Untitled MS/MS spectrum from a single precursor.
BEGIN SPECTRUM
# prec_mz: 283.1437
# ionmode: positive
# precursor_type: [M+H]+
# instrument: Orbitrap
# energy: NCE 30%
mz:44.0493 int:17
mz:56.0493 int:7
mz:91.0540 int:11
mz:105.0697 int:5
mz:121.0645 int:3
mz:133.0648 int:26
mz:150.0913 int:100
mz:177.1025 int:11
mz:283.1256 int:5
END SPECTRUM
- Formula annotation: C17H18N2O2
- Give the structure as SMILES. O=C(NCc1ccccc1)N1CCOc2ccccc2C1
